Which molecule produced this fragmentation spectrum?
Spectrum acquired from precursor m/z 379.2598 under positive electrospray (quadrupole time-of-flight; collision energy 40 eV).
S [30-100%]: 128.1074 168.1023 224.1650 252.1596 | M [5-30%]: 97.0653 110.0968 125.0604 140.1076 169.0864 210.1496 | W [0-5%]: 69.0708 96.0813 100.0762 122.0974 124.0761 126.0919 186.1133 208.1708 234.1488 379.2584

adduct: [M+H]+
formula: C21H34N2O4
smiles: C1CN(C(=O)CCC(C)CC(=O)N2CCOCC3(CC3)C2)CC2(CC2)CO1
